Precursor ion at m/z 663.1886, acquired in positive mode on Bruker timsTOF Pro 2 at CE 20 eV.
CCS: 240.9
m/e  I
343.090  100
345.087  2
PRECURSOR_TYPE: [2M+Na]+
Q: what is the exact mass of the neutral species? 320.0995
Based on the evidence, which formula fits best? C16H17FN2O2S
